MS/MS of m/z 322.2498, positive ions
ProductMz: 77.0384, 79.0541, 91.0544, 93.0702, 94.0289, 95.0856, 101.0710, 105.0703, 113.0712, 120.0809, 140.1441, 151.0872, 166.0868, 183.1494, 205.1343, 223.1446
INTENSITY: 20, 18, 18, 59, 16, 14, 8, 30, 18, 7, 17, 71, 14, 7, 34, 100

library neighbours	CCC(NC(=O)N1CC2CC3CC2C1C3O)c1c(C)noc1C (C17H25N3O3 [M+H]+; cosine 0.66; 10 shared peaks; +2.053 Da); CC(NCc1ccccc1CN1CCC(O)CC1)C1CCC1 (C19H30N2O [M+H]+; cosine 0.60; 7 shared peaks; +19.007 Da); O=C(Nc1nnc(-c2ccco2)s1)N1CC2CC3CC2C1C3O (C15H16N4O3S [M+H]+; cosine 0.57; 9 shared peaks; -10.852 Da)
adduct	[M+H]+
formula	C18H31N3O2
precursor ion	C18H32N3O2+
smiles	CC(CN1CCCCCC1)NC(=O)N1CC2CC3CC2C1C3O
name	N-[1-(azepan-1-yl)propan-2-yl]-2-hydroxy-4-azatricyclo[4.2.1.0,3,7]nonane-4-carboxamide
instrument	Bruker timsTOF Pro 2
collision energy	60 eV
ccs	179.8
